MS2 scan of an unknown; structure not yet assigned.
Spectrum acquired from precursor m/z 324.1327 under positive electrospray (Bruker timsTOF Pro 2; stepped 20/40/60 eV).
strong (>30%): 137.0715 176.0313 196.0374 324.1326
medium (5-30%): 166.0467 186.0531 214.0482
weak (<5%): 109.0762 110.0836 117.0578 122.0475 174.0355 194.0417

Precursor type [M+H]+; M(neutral) = 324.1327 - 1.0073 = 323.1254 Da.
Formula: C16H16F3N3O, +2.7 ppm, RDBE 9 (one of 43 candidates at 10 ppm).
Main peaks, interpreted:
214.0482 C10H7F3NO+, loss of C6H10N2
196.0374 C10H5F3N+, loss of C6H12N2O
194.0417 C10H6F2NO+, loss of C6H11FN2
186.0531 C9H7F3N+, loss of C7H10N2O
166.0467 C9H6F2N+, loss of C7H11FN2O
137.0715 C7H9N2O+, loss of C9H8F3N
117.0578 C8H7N+, loss of C8H10F3N2O
Solution: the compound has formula C16H16F3N3O and SMILES Cc1nn(C)c(C)c1C(=O)N1CCc2c1cccc2C(F)(F)F.
